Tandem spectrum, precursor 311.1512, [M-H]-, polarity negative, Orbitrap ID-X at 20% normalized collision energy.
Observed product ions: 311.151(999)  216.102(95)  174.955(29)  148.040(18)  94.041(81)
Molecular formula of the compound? C17H20N4O2. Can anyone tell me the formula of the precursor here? C17H19N4O2-. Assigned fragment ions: 216.102 C13H14NO2-, 94.041 C4H4N3-. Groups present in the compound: amide; phenol; benzene ring; piperidine. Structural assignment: O=C(NCc1cccc(O)c1)C1CCN(c2cnccn2)CC1.
